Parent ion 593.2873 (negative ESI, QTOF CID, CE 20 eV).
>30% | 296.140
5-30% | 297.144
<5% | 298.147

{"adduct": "[2M-H]-", "formula": "C17H19N3O2", "precursor_ion": "C34H37N6O4-", "rdbe": "10"}
